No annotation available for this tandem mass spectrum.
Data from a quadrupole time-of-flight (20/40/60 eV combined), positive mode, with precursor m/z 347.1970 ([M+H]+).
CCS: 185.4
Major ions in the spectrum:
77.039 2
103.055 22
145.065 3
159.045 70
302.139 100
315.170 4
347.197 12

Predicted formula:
C19H26N2O4
Candidate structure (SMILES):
COCC1(CN(C)C)COCCN1C(=O)c1cc2c(C)cccc2o1
Which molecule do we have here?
{[3-(methoxymethyl)-4-(4-methyl-1-benzofuran-2-carbonyl)morpholin-3-yl]methyl}dimethylamine
